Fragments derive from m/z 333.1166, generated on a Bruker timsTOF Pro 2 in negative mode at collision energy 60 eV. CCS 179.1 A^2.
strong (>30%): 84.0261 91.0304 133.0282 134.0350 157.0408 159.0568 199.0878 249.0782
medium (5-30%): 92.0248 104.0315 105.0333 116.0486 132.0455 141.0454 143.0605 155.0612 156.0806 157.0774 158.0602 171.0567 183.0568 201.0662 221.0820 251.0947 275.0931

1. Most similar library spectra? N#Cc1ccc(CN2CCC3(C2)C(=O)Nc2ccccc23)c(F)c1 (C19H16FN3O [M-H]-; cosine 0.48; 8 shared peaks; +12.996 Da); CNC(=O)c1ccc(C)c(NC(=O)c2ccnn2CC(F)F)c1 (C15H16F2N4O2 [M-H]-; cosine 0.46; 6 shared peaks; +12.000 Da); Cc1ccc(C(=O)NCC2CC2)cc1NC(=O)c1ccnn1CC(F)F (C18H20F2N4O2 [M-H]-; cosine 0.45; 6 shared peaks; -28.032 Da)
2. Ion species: [M-H]-
3. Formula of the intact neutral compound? C16H16F2N4O2
4. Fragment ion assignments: 249.0782 C14H9N4O-; 159.0568 C9H7N2O-; 157.0408 C9H5N2O-; 134.0350 C6H4N3O-; 91.0304 C5H3N2-
5. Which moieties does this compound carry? amide; lactam; benzene ring; pyrazole
6. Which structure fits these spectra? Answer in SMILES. O=C1CCCc2cc(NC(=O)c3ccnn3CC(F)F)ccc2N1
7. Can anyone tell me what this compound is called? 1-(2,2-difluoroethyl)-N-(2-oxo-2,3,4,5-tetrahydro-1H-1-benzazepin-7-yl)-1H-pyrazole-5-carboxamide
